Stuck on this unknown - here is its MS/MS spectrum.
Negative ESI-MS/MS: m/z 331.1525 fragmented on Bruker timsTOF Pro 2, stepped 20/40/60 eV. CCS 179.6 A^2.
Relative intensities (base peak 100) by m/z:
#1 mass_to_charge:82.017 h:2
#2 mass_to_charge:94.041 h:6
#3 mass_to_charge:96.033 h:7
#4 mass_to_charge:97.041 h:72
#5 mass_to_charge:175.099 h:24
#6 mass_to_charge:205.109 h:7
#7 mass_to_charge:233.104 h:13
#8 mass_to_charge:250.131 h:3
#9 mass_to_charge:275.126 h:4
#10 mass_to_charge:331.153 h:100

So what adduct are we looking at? [M-H]-. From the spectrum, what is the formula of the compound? C15H20N6O3. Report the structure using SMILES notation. O=C(CN1CCOC(CNc2cccnn2)C1)Nc1cc(C)on1. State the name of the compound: N-(5-methyl-1,2-oxazol-3-yl)-2-(2-{[(pyridazin-3-yl)amino]methyl}morpholin-4-yl)acetamide.
